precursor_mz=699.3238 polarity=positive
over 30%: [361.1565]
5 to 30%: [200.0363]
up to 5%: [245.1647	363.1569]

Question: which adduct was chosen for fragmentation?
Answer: [2M+Na]+
Question: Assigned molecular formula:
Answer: C17H26N2O3S
Question: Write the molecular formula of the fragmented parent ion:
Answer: C34H52N4NaO6S2+
Question: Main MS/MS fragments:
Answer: 200.0363 C6H11NNaO3S+
Question: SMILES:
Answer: CCS(=O)(=O)CC(C)NC(=O)N1CCC(c2ccccc2)CC1
Question: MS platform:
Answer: Bruker timsTOF Pro 2
Question: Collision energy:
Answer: 40 eV
Question: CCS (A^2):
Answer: 261.4
